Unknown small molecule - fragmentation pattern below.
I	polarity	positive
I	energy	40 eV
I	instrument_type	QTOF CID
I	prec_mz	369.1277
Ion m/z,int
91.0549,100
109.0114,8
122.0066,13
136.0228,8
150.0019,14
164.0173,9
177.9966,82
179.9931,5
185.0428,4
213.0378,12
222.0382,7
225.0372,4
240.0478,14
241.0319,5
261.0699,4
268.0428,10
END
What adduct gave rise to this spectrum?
[M+H]+
Deduce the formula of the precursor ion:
C20H21N2O3S+
Top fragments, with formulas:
177.9966 C8H4NO2S+; 150.0019 C7H4NOS+; 136.0228 C7H6NS+; 122.0066 C6H4NS+; 91.0549 C7H7+
Loss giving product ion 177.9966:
C12H17NO
Deduce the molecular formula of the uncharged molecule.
C20H20N2O3S
Index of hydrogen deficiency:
12
Write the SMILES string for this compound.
O=C(NC1CCCC1OCc1ccccc1)c1ncoc1-c1cccs1
